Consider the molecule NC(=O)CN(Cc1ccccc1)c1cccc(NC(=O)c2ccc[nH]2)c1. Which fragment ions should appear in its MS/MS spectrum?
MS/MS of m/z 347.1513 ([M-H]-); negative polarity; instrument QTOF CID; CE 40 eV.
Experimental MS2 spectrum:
66.035 (12, C4H4N-), 107.061 (4), 146.048 (3, C8H6N2O-), 184.064 (21, C11H8N2O-), 195.092 (9, C13H11N2-), 212.083 (100, C12H10N3O-), 288.117 (7, C18H14N3O-)
